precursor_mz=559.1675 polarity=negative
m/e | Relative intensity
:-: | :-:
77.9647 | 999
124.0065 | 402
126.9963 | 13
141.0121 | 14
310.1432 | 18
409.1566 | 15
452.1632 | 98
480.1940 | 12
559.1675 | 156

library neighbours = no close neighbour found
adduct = [M-H]-
formula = C26H32N4O6S2
smiles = CCNS(=O)(=O)NC(=O)c1csc(CN(CCCc2ccccc2)C(=O)c2cc(OC)c(C)c(OC)c2)n1
instrument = Orbitrap ID-X
collision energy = NCE 30%
